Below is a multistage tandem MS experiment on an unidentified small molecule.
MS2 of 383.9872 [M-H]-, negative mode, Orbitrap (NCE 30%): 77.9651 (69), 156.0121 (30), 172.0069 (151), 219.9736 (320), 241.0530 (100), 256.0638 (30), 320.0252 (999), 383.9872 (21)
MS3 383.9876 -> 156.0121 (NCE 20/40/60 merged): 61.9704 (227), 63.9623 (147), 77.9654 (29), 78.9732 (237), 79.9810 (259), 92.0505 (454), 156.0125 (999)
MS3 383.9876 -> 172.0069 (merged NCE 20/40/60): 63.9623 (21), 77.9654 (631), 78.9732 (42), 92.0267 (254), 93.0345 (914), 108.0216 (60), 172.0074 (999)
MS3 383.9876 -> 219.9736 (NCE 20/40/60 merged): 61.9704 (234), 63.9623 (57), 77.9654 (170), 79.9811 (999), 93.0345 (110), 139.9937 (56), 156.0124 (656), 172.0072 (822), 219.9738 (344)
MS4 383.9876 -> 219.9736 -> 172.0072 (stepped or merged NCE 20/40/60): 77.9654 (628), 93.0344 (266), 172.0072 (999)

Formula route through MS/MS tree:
C14H11ClN3O4S2- -(C8H5ClN2O2S)-> C6H6NO2S-
Formula	C14H12ClN3O4S2
Class	Benzenoids > Benzene and substituted derivatives > Sulfanilides
Smiles	c1cc(S(=O)(=O)Nc2cccc3c(Cl)c[nH]c23)ccc1S(N)(=O)=O
Name	Indisulam
